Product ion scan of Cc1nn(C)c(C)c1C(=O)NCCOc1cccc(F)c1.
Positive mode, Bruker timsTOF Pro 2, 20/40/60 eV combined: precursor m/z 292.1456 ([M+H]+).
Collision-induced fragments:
strong (>30%): 111.0920 [C6H11N2+] 137.0715 292.1459 [C15H19FN3O2+]
medium (5-30%): 82.0651 109.0764 [C6H9N2+] 110.0842 [C6H10N2+] 123.0922 124.0996 135.0558 [C7H7N2O+] 152.0825 166.0983 180.1137
weak (<5%): 68.0497 80.0494 [C5H6N+] 94.0654 [C6H8N+] 109.0447 [C7H6F+] 136.0873 [C7H10N3+]
Collision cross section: 169.8
